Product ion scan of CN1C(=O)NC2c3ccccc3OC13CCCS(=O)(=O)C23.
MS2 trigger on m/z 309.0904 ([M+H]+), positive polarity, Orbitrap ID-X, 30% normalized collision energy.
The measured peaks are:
Large at m/z 235.043 [C12H11O3S+].
Medium at m/z 75.055 [C2H7N2O+], 171.080 [C12H11O+], 309.091 [C14H17N2O4S+].
Small at m/z 79.021 [C2H7OS+], 148.039 [C8H6NO2+], 188.966.
